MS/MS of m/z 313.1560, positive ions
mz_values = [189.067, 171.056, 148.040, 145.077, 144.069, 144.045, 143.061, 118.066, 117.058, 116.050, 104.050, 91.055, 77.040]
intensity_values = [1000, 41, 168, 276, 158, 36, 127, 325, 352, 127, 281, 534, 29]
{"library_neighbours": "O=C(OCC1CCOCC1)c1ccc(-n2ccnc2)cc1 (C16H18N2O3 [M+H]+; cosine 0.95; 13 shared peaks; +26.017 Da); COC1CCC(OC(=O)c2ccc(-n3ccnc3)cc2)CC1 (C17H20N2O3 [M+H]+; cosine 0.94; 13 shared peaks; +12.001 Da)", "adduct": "[M+H]+", "formula": "C18H20N2O3", "smiles": "CC1(C)C2OCCC2C1OC(=O)c1ccc(-n2ccnc2)cc1", "name": "7,7-dimethyl-2-oxabicyclo[3.2.0]heptan-6-yl 4-(1H-imidazol-1-yl)benzoate", "instrument": "Bruker timsTOF Pro 2", "collision_energy": "60 eV", "ccs": "187.4"}
